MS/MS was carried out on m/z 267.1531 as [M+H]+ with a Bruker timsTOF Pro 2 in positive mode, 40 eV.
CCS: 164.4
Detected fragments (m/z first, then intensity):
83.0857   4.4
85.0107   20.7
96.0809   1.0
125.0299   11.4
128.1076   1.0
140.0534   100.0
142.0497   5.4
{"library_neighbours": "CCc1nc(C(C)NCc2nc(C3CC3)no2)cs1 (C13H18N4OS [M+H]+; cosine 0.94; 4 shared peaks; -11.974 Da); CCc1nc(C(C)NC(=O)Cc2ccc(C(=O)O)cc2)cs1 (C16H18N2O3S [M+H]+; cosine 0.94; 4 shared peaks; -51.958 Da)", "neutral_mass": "266.1453", "candidate_formulas": "C14H22N2OS (+2.0 ppm), C13H27ClOS (-4.8 ppm), C11H20F2N2O3 (+6.1 ppm), C10H22N2O6 (-7.4 ppm), C15H23O2P (+8.5 ppm); 14 CHNOPSFCl formulas within 10 ppm", "formula": "C14H22N2OS", "smiles": "CCc1nc(C(C)NC(=O)CC2CCCC2)cs1", "name": "2-cyclopentyl-N-[1-(2-ethyl-1,3-thiazol-4-yl)ethyl]acetamide"}
